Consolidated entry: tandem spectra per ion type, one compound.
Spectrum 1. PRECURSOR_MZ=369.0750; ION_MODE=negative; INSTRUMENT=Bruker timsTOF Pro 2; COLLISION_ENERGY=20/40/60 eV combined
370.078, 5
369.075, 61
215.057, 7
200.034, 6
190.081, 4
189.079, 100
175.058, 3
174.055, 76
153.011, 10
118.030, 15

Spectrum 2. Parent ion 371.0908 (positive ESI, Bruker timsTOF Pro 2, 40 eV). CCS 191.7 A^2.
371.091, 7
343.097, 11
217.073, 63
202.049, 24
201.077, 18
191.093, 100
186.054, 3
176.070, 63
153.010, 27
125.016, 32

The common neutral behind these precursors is 370.0823 from 369.0750 as [M-H]-, 370.0835 from 371.0908 as [M+H]+.
FORMULA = C18H15ClN4O3
FRAGMENTS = from the [M+H]+ precursor, 217.073 C10H9N4O2+, 201.077 C10H9N4O+, 191.093 C9H11N4O+, 153.010 C8H6ClO+, 125.016 C7H6Cl+
SMILES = COc1ccccc1-c1nnc(NC(=O)C2Cc3cc(Cl)ccc3O2)[nH]1
